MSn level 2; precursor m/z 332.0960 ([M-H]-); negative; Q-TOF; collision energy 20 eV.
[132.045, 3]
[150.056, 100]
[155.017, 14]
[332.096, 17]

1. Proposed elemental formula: C17H19NO4S
2. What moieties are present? amide, sulfone, phenol, benzene ring
3. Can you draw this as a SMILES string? Cc1ccc(O)c(C(=O)NCCS(=O)(=O)Cc2ccccc2)c1
